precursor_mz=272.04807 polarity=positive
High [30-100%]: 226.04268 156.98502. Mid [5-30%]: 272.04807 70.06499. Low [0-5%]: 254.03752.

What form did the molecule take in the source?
[M+H]+
Suggest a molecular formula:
C12H11ClFNO3
Report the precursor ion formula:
C12H12ClFNO3+
Which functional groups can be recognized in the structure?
carboxylic acid, amide, benzene ring, pyrrolidine, aryl fluoride, aryl chloride
Structure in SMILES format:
N1(C(=O)c2cccc(F)c2Cl)CCCC1C(=O)O
Which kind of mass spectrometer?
Orbitrap ID-X
CE:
15% (normalized)
